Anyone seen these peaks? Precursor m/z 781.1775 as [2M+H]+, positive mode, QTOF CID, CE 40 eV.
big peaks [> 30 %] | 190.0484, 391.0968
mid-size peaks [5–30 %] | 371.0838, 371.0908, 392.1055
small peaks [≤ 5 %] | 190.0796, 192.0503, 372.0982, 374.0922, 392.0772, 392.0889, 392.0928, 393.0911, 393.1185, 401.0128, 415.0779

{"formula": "C16H17F3N2O4S"}
